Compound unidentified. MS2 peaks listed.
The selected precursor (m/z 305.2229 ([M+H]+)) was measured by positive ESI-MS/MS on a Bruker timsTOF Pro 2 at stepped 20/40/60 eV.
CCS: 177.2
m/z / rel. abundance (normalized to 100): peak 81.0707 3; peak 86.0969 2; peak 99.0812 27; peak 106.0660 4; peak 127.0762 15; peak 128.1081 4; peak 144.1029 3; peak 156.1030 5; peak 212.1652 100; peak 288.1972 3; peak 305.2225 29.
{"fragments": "212.1652 C12H22NO2+; 156.1030 C8H14NO2+; 127.0762 C7H11O2+; 106.0660 C7H8N+; 99.0812 C6H11O+", "formula": "C18H28N2O2", "smiles": "O=C(NCC(Nc1ccccc1)C(C)C)C1CCOCC1C"}
